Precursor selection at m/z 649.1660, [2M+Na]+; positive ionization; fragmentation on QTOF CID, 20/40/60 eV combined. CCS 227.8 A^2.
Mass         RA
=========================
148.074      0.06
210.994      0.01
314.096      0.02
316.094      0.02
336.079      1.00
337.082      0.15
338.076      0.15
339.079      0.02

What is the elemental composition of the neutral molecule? C15H17ClFNO3. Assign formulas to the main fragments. 148.074 C7H11NNaO+. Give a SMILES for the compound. CC(CN(C(=O)Cc1c(F)cccc1Cl)C1CC1)C(=O)O.
